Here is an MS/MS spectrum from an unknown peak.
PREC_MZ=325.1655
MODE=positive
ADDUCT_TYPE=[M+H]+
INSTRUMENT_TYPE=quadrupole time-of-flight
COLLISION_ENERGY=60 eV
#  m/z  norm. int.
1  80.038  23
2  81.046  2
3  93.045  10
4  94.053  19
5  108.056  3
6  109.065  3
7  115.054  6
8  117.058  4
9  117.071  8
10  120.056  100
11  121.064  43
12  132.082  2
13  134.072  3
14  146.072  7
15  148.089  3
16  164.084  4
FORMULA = C18H20N4O2
SMILES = CC1c2ccccc2CN1C(=O)C1CC(O)CN1c1ccncn1
